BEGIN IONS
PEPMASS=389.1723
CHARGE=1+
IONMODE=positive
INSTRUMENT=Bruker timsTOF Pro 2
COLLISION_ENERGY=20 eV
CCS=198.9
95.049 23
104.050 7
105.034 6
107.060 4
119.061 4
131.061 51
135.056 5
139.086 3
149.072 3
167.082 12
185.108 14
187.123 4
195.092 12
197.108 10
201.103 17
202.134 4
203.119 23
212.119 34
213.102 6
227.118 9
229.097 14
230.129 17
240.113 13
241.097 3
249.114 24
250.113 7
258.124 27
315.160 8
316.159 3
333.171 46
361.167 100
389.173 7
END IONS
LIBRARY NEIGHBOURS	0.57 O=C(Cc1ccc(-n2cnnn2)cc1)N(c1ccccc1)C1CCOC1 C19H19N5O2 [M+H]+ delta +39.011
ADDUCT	[M+H]+
CANDIDATE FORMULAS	C21H20N6O2 (+0.6 ppm), C20H30ClFO2S (+2.9 ppm), C16H34FO3PS2 (-5.4 ppm); 109 CHNOPSFCl formulas within 10 ppm
FORMULA	C21H20N6O2
PRECURSOR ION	C21H21N6O2+
SMILES	O=C(Cn1nnc(-c2ccccc2)n1)N1c2ccccc2NC(=O)C12CCCC2
